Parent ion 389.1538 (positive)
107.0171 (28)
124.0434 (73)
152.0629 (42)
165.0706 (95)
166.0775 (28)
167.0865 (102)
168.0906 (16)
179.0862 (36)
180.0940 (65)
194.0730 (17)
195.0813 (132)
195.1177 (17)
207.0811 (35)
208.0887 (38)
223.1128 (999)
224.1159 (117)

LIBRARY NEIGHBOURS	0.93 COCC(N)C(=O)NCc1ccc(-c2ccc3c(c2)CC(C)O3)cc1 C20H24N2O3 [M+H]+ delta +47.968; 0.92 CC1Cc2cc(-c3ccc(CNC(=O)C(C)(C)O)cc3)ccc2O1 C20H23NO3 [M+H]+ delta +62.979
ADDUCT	[M+H]+
FORMULA	C20H24N2O4S
PRECURSOR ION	C20H25N2O4S+
SMILES	CC1Cc2cc(-c3ccc(CNC(=O)NCCS(C)(=O)=O)cc3)ccc2O1
INSTRUMENT	Bruker timsTOF Pro 2
COLLISION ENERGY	60 eV
CCS	199.3
